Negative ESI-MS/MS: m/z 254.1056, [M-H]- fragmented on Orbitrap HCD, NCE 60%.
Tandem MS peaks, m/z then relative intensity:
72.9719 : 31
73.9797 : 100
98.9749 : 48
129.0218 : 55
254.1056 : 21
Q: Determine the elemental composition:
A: C12H18ClN3O
Q: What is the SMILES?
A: CCc1n[nH]c(C(=O)N2CCCCCC2)c1Cl
